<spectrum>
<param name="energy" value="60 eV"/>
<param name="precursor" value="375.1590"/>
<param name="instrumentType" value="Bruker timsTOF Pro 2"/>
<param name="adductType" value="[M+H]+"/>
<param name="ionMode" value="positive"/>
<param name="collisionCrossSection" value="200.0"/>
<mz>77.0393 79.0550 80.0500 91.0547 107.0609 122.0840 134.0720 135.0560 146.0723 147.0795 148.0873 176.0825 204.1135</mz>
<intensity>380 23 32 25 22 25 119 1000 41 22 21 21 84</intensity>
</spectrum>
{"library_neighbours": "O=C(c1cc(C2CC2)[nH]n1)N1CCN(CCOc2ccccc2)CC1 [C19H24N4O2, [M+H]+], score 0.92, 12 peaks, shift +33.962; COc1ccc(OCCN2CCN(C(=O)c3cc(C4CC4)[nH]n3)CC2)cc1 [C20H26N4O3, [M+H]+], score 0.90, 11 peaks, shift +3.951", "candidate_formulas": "C22H24F2OS (+0.3 ppm), C13H27FN2O7S (-1.5 ppm), C19H23ClN4O2 (+2.1 ppm), C11H28Cl2N8S (-4.7 ppm), C10H24F2N8OS2 (+9.3 ppm); 102 CHNOPSFCl formulas within 10 ppm", "formula": "C19H23ClN4O2", "smiles": "O=C(c1cc(C2CC2)[nH]n1)N1CCN(CCOc2ccc(Cl)cc2)CC1"}
